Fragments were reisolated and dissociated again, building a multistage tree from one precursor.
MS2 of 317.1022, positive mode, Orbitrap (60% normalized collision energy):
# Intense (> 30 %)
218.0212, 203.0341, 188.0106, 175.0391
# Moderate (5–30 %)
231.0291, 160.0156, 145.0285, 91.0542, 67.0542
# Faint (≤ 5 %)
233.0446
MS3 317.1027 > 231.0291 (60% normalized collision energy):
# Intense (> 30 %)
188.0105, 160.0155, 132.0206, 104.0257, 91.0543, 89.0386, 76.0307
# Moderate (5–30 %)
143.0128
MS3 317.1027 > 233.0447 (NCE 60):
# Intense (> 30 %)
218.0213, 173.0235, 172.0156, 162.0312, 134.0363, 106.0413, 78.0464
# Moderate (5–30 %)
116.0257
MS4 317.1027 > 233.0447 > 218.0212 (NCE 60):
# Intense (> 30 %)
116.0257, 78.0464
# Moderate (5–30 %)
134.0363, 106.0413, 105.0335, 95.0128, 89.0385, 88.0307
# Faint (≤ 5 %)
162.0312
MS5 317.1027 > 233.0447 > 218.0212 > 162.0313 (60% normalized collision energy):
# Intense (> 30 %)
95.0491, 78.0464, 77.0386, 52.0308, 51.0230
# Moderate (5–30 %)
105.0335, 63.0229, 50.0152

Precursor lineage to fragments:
C17H17O6+ -(C5H10O)-> C12H7O5+
C17H17O6+ -(C5H8O)-> C12H9O5+ -(CH3)-> C11H6O5+ -(C2O2)-> C9H6O3+
Adduct: [M+H]+
Formula: C17H16O6
Class: Furanocoumarins
Smiles: COc1c2ccoc2c(OCC2OC2(C)C)c2oc(=O)ccc12
Name: Byakangelicol
Main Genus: Angelica
